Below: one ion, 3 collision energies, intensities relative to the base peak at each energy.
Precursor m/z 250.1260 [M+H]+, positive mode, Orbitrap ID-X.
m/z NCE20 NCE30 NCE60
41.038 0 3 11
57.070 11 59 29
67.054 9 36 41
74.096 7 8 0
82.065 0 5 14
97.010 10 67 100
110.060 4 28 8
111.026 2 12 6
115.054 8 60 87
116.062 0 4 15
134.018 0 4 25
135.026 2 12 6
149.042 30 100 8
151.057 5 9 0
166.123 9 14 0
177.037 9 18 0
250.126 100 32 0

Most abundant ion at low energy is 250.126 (C14H20NOS+); at high energy it is 97.010 (C5H5S+).
Main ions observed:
177.037 C10H9OS+, 166.123 C10H16NO+, 149.042 C9H9S+, 110.060 C6H8NO+, 97.010 C5H5S+, 82.065 C5H8N+, 67.054 C5H7+, 57.070 C4H9+
Provide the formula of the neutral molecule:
C14H19NOS
Title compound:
(2E,4E)-N-Isobutyl-6-(2-thienyl)hexa-2,4-dienamide
SMILES:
CC(C)CNC(=O)C=CC=CCc1cccs1
What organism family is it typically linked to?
Asteraceae
